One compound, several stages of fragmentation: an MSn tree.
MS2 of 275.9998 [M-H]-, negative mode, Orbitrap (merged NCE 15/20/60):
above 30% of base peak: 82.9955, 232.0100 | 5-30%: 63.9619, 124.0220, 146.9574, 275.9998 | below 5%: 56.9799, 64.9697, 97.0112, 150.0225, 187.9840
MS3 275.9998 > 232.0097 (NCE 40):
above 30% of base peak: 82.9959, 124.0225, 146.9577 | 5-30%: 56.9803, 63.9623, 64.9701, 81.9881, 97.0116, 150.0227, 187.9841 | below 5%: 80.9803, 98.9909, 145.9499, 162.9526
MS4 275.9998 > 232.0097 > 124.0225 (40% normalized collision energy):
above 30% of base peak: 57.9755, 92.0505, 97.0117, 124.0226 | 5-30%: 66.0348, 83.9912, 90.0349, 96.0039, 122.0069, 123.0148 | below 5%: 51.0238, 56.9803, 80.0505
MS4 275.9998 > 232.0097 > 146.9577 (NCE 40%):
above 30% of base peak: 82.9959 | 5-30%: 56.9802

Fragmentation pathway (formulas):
C9H10NO5S2- -(CO2)-> C8H10NO3S2- -(C4H7NO)-> C4H3O2S2-
formula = C9H11NO5S2
smiles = O=C(O)c1cc(S(=O)(=O)N2CCOCC2)cs1
